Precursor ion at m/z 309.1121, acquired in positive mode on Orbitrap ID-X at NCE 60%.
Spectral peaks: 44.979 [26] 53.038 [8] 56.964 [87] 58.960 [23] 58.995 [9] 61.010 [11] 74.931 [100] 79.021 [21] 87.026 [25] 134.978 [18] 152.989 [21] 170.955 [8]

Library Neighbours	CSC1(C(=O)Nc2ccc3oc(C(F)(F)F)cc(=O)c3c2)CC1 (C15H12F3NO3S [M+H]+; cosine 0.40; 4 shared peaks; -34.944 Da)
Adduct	[M+Na]+
Candidate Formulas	C11H20F2O6 (+0.3 ppm), C15H15FN4O (-0.4 ppm), C9H23ClN4O2S (-0.5 ppm), C15H23FS2 (+1.3 ppm), C11H24Cl2N2O2 (+4.9 ppm); 15 CHNOPSFCl formulas within 5 ppm
Formula	C15H15FN4O
Smiles	O=C(Nc1ccn(-c2ncccc2F)n1)C1CC12CCC2
